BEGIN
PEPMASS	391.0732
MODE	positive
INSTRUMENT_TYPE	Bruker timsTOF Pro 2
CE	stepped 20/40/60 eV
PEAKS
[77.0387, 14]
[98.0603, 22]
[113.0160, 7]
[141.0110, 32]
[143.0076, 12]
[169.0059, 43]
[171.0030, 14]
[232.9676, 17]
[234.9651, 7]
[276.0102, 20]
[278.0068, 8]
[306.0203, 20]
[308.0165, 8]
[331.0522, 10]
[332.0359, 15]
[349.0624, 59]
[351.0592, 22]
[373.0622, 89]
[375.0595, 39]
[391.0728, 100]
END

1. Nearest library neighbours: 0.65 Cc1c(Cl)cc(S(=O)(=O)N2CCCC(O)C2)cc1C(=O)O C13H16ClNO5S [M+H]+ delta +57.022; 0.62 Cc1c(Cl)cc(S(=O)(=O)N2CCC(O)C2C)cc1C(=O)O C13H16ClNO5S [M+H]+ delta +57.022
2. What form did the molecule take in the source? [M+H]+
3. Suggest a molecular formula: C15H19ClN2O6S
4. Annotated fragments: 373.0622 C15H18ClN2O5S+, 349.0624 C13H18ClN2O5S+, 306.0203 C11H13ClNO5S+, 276.0102 C10H11ClNO4S+, 98.0603 C5H8NO+
5. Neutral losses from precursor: H2O (water) to 373.0622; C2H2O (ketene) to 349.0624
6. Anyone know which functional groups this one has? carboxylic acid; amide; sulfonamide; benzene ring; morpholine; aryl chloride
7. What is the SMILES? CC(=O)NCC1CN(S(=O)(=O)c2cc(C(=O)O)cc(C)c2Cl)CCO1
